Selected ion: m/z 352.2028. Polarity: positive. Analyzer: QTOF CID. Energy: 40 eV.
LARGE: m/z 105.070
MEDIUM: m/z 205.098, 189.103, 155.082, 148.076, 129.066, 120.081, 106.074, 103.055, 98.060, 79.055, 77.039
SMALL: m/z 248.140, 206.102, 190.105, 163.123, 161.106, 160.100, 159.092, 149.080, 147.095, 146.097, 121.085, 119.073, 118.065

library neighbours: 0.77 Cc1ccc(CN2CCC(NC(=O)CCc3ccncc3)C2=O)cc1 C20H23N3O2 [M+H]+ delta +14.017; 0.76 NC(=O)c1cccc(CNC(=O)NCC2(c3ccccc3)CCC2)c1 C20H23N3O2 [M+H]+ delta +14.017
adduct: [M+H]+
formula: C21H25N3O2
fragments: 205.098 C11H13N2O2+; 189.103 C11H13N2O+; 148.076 C9H10NO+; 120.081 C8H10N+; 105.070 C8H9+
smiles: c1cccc(N2CCN(C(=O)C(=O)N(C)C(C)c3ccccc3)CC2)c1
